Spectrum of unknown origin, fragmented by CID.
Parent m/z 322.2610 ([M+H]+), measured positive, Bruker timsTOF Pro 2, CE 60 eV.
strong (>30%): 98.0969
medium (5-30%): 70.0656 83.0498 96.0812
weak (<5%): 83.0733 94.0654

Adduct [M+H]+ -> M = 322.2610 - 1.0073 = 321.2537 Da
Formula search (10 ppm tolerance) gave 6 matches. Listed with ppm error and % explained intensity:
C14H32FN5O2 -0.9 ppm, 84%
C15H36N3O2P -2.5 ppm, 84%
C17H31N5O +2.7 ppm, 100%
C14H35N5OS -7.8 ppm, 84%
C17H31N5O accounts for the largest share of fragment intensity and is selected (+2.7 ppm, RDBE 5).
Identify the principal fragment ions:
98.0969 C6H12N+, loss of C11H20N4O
96.0812 C6H10N+, loss of C11H22N4O
94.0654 C6H8N+, loss of C11H24N4O
83.0498 C5H7O+, loss of C12H25N5
70.0656 C4H8N+, loss of C13H24N4O
Pieces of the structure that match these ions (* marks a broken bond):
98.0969 *CN1CCC(*)CC1
96.0812 *CN1CCC(*)CC1
94.0654 *CN1CCC(*)CC1
83.0498 *CC1CCOC1
The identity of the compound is CC(C)(C)n1cc(CNC2CCN(CC3CCOC3)CC2)nn1, formula C17H31N5O.
